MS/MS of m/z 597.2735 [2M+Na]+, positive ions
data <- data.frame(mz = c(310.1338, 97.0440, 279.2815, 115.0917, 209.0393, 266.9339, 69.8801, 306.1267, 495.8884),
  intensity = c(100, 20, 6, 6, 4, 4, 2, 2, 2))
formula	C16H18FN3O
fragments	97.0440 C6H6F+
groups	amide, benzene ring, piperidine, pyrazole, aryl fluoride
smiles	N1(C(=O)c2cc(F)ccc2C)CCCC(n2cccn2)C1
instrument	Bruker timsTOF Pro 2
collision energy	60 eV
ccs	233.3
